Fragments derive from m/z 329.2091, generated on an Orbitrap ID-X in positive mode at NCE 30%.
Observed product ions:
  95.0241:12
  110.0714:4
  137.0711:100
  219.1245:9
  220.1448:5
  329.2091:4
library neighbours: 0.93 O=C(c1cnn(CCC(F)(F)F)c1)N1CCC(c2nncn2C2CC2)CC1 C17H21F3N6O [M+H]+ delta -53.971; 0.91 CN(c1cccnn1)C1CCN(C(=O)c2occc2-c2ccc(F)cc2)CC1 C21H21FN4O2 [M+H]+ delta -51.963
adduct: [M+H]+
formula: C17H24N6O
fragments: 220.1448 C12H18N3O+, 219.1245 C11H15N4O+, 137.0711 C7H9N2O+, 110.0714 C5H8N3+, 95.0241 C4H3N2O+
name: N-methyl-N-{1-[1-(propan-2-yl)-1H-pyrazole-4-carbonyl]piperidin-4-yl}pyridazin-3-amine
smiles: CC(C)n1cc(C(=O)N2CCC(N(C)c3cccnn3)CC2)cn1
